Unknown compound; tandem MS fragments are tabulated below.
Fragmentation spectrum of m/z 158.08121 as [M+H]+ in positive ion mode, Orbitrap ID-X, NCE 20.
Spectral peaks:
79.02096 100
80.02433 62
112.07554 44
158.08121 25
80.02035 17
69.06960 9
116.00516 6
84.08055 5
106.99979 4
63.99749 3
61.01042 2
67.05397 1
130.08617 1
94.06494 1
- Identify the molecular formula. C7H11NO3
- Structure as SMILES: O=C1CCCCC(C(=O)O)N1
- Chemical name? 7-oxoazepane-2-carboxylic acid
